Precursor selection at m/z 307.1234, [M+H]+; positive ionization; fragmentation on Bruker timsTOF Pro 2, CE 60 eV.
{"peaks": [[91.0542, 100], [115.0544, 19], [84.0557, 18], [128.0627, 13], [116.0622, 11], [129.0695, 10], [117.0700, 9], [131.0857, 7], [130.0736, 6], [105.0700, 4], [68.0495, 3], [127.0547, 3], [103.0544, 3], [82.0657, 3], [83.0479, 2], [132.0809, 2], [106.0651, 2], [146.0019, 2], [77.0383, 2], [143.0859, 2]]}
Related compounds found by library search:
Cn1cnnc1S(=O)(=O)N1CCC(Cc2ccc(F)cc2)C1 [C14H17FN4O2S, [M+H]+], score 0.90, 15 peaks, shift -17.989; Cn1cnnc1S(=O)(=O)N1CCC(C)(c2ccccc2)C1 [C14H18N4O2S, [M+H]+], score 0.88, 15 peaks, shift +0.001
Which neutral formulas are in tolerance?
C11H19FN4O3S (-0.2 ppm), C14H18N4O2S (+3.5 ppm), C16H16F2N2O2 (-6.1 ppm), C8H18ClF3N6O (-7.0 ppm); 44 CHNOPSFCl formulas within 10 ppm
State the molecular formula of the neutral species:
C14H18N4O2S
Product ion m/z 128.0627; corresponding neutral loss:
C4H11N4O2S
Can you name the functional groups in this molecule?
sulfonamide; benzene ring; pyrrolidine
What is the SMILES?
Cn1cnnc1S(=O)(=O)N1CCC(Cc2ccccc2)C1
